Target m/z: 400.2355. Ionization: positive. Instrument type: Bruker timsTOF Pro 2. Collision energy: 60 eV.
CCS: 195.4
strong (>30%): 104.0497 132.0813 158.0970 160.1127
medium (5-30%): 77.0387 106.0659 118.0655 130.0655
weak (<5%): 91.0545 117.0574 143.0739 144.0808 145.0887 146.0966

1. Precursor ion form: [M+H]+
2. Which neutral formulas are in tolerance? C20H37Cl2F2N (+2.8 ppm), C21H29N5O3 (+3.0 ppm), C16H35F2N5S2 (-4.9 ppm), C14H34FN7OS2 (+8.0 ppm), C15H34FN5O4S (-8.3 ppm); 52 CHNOPSFCl formulas within 10 ppm
3. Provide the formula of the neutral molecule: C21H29N5O3
4. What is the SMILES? C1CCN(c2ccccc2)CC1N(C)CC(=O)Nc1c(C(=O)OCC)cnn1C
